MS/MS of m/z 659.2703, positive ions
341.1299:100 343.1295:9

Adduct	[2M+Na]+
Formula	C17H22N2O2S
Instrument	Bruker timsTOF Pro 2
Collision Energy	20/40/60 eV combined
Ccs	273.0
